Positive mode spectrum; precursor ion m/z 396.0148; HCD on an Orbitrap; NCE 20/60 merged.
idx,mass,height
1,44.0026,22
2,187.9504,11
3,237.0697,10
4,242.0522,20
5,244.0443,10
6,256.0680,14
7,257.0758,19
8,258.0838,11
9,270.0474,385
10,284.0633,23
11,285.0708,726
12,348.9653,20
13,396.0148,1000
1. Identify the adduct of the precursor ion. [M+H]+
2. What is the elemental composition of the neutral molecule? C16H12BrF2N3O2
3. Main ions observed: 285.0708 C15H9F2N3O+; 270.0474 C14H6F2N3O+
4. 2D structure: COC(=O)c1cc2c(ncn2C)c(F)c1Nc1ccc(Br)cc1F
